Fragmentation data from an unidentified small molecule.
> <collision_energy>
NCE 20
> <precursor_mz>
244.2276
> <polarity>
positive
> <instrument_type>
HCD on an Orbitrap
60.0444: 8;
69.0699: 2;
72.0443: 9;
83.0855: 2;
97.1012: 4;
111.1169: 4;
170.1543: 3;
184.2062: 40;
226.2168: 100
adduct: [M+H]+
neutral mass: 243.2198
precursor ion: C14H30NO2+
neutral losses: H2O (water) to 226.2168
formula: C14H29NO2
groups: amide, alcohol, long alkyl chain
name: N-(10-hydroxy-10-methylundecyl)acetamide
smiles: C(CCCCCCCNC(C)=O)CC(C)(C)O
